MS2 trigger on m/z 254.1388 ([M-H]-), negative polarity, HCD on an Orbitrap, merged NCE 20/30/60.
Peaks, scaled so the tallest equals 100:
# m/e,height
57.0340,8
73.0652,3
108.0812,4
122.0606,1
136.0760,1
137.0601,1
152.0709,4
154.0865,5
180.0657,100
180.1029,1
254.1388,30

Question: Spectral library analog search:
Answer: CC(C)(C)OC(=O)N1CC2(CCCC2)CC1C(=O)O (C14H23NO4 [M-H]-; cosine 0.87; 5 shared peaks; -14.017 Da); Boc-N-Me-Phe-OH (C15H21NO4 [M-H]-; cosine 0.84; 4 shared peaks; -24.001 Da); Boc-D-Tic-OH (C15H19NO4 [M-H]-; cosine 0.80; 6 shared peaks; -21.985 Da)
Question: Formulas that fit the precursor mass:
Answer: C7H22N5O3P (+0.2 ppm), C8H22ClN5O2 (-0.5 ppm), C14H22FNS (+1.5 ppm), C13H21NO4 (-3.8 ppm); 5 CHNOPSFCl formulas within 5 ppm
Question: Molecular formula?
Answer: C13H21NO4
Question: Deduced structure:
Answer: CC(C)(C)OC(=O)N1CCC2(CC2)CC1C(=O)O
